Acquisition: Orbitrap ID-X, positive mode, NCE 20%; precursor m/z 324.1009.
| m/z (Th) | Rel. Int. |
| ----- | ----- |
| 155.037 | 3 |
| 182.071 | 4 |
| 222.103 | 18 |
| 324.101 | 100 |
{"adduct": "[M+H]+", "formula": "C17H14ClN5", "precursor_ion": "C17H15ClN5+", "fragments": "222.103 C14H12N3+; 182.071 C11H8N3+; 155.037 C7H8ClN2+", "rdbe": "13", "name": "2-{3-[(4-chloro-1H-pyrazol-1-yl)methyl]azetidin-1-yl}quinoline-4-carbonitrile", "smiles": "N#Cc1cc(N2CC(Cn3cc(Cl)cn3)C2)nc2ccccc12"}
